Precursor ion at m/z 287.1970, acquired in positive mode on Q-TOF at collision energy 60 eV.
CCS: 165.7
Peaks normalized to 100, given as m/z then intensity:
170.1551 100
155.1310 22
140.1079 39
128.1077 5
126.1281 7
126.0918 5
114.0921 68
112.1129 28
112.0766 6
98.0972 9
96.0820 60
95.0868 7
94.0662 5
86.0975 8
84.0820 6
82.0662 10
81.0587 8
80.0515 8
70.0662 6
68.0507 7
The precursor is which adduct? [M+H]+. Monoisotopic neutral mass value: 286.1893. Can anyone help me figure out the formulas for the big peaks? 170.1551 C10H20NO+; 114.0921 C6H12NO+; 96.0820 C6H10N+. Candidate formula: C14H26N2O4. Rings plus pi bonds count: 3. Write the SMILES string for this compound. CC1CN(C(C(=O)N(C)CC(=O)O)C(C)C)CC(C)O1.
